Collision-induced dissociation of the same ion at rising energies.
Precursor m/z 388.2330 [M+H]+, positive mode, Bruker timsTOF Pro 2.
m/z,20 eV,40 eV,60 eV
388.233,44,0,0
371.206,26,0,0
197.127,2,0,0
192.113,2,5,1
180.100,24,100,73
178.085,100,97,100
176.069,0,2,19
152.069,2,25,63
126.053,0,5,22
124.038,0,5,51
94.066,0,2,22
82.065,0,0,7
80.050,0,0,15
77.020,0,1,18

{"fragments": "371.206 C18H26F3N4O+, 180.100 C8H13F3N+, 178.085 C8H11F3N+, 176.069 C8H9F3N+, 152.069 C6H9F3N+, 126.053 C4H7F3N+, 124.038 C4H5F3N+, 80.050 C5H6N+", "formula": "C18H28F3N5O", "smiles": "CCn1cc(C2NC(=O)CCC2NC2CCN(CCC(F)(F)F)CC2)cn1"}
